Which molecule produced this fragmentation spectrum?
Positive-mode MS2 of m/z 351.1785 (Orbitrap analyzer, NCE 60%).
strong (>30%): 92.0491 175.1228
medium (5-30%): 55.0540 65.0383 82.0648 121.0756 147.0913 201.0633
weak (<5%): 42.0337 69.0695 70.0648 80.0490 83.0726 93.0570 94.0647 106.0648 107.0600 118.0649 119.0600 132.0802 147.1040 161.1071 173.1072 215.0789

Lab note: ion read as [M+H]+, so M = 351.1785 - 1.0073 = 350.1712 Da.
Formula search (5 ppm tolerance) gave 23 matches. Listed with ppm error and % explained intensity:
C16H18N10 -1.0 ppm, 100%
C18H21F3N4 -1.7 ppm, 100%
C13H19FN10O -4.3 ppm, 100%
C15H22F4N4O -5.0 ppm, 99%
Although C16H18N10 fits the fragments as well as C18H21F3N4 does, the formula is C18H21F3N4 (-1.7 ppm, RDBE 9).
Observed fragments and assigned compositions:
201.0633 C9H8F3N2+, loss of C9H14N2
175.1228 C11H15N2+, loss of C7H7F3N2
147.0913 C9H11N2+, loss of C9H11F3N2
121.0756 C7H9N2+, loss of C11H13F3N2
94.0647 C6H8N+, loss of C12H14F3N3
92.0491 C6H6N+, loss of C12H16F3N3
82.0648 C5H8N+, loss of C13H14F3N3
65.0383 C5H5+, loss of C13H17F3N4
55.0540 C4H7+, loss of C14H15F3N4
Fragments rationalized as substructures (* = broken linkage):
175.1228 *C1CCCN(Cc2ccncc2)C1
94.0647 *Cc1ccncc1
92.0491 *Cc1ccncc1
82.0648 *C1CCCN(*)C1
Hence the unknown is FC(F)(F)c1cccnc1N(C)C1CCCN(Cc2ccncc2)C1, corresponding to C18H21F3N4.
